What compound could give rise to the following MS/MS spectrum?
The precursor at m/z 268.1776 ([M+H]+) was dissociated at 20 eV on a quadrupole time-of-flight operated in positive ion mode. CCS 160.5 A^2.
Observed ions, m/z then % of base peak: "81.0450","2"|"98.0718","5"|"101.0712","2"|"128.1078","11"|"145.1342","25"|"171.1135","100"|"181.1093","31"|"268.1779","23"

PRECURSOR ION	C12H22N5O2+
FRAGMENTS	181.1093 C8H13N4O+; 171.1135 C8H15N2O2+; 145.1342 C7H17N2O+; 128.1078 C7H14NO+; 98.0718 C4H8N3+
NEUTRAL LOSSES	C4H9NO (morpholine) to 181.1093
FORMULA	C12H21N5O2
SMILES	CC(CN1CCOCC1)NC(=O)NCc1cc[nH]n1
